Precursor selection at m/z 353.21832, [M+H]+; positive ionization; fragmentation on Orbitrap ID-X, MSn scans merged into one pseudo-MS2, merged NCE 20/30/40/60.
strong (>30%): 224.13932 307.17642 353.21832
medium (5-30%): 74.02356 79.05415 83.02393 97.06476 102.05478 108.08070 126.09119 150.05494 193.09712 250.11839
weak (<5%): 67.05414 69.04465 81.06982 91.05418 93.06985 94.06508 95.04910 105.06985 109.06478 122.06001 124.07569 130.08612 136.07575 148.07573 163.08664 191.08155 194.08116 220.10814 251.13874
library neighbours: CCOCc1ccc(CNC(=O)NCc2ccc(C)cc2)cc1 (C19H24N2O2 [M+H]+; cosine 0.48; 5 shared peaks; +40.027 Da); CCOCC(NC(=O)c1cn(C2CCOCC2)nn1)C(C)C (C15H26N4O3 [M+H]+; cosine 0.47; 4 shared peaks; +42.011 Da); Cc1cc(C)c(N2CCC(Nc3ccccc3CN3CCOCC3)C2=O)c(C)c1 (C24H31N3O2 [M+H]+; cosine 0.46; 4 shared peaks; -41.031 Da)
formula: C17H28N4O4
smiles: CCOCCCNC(=O)N1CC(c2nc(C)no2)C2(CCOCC2)C1
